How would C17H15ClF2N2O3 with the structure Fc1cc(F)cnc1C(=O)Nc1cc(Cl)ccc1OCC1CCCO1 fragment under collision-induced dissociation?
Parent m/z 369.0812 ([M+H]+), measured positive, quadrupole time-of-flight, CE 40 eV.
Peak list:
85.0656 420 C5H9O+
114.0158 533 C5H2F2N+
132.0267 51
142.0106 630 C6H2F2NO+
154.0063 26
182.0412 27
194.0368 27 C10H9ClNO+
210.0694 39
267.0145 999 C12H6ClF2N2O+
CCS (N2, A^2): 178.3
